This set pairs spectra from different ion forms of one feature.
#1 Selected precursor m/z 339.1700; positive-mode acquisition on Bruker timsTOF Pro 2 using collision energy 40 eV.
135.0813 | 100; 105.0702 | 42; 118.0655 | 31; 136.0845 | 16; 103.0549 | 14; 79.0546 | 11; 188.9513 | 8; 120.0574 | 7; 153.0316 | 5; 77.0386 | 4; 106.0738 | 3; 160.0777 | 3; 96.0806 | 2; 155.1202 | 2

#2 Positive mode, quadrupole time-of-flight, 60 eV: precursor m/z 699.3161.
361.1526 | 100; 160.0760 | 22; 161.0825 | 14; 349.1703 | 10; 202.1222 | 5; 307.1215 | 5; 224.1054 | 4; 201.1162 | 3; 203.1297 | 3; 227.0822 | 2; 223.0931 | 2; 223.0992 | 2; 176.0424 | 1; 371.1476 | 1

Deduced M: 338.1627 from 339.1700 as [M+H]+, 338.1634 from 699.3161 as [2M+Na]+.
Predicted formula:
C20H22N2O3
Product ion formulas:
from the [M+H]+ precursor, 135.0813 C9H11O+, 118.0655 C8H8N+, 105.0702 C8H9+, 103.0549 C8H7+, 79.0546 C6H7+
Structure, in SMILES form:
COc1ccccc1C(C)NC(=O)C1Cc2ccccc2N1C(C)=O
